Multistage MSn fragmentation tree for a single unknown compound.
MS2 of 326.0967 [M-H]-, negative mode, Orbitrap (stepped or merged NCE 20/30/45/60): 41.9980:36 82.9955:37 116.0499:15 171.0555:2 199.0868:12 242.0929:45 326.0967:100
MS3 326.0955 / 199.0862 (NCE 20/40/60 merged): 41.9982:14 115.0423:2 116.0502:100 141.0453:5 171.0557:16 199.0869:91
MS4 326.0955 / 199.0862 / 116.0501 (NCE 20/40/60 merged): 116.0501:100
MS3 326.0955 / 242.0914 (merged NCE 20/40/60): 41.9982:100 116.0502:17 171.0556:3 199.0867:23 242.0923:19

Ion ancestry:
C17H16N3O2S-, minus C5H5NOS gives C12H11N2O-, minus C4H5NO gives C8H6N-
Assigned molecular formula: C17H17N3O2S. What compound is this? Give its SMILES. O=C(NCCCNC(=O)c1cccs1)c1cc2ccccc2[nH]1.
